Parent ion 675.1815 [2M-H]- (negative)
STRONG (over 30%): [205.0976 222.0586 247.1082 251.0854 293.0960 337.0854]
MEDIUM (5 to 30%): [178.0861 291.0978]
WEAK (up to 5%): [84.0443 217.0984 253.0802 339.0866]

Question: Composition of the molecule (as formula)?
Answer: C15H18N2O5S
Question: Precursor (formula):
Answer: C30H35N4O10S2-
Question: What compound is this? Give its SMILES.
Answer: COc1ccc(CNC(=O)C2CSCN2C(C)=O)cc1C(=O)O
Question: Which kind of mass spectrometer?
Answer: Bruker timsTOF Pro 2
Question: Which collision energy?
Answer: 40 eV
Question: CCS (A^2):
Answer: 257.4
